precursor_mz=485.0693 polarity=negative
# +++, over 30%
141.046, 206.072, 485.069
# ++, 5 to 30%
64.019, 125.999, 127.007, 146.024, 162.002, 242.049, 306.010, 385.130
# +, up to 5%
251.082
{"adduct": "[M-H]-", "neutral_mass": "486.0765", "candidate_formulas": "C22H19ClN4O5S (+0.2 ppm), C22H16ClF5N2O3 (-0.8 ppm), C21H24Cl2N2O5S (-3.5 ppm); 260 CHNOPSFCl formulas within 5 ppm", "formula": "C22H19ClN4O5S", "smiles": "COc1ccc(-c2nnc(-c3ccc(C)c(S(=O)(=O)Nc4ccc(Cl)cn4)c3)o2)cc1OC", "name": "N-(5-CHLOROPYRIDIN-2-YL)-5-[5-(3,4-DIMETHOXYPHENYL)-1,3,4-OXADIAZOL-2-YL]-2-METHYLBENZENE-1-SULFONAMIDE", "instrument": "Orbitrap ID-X, MSn scans merged into one pseudo-MS2", "collision_energy": "stepped or merged NCE 20/40/45/60"}
